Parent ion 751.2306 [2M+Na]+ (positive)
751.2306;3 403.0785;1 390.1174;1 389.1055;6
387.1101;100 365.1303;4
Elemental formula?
C16H20N4O4S
MS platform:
Bruker timsTOF Pro 2
Which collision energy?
20 eV
CCS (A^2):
269.9
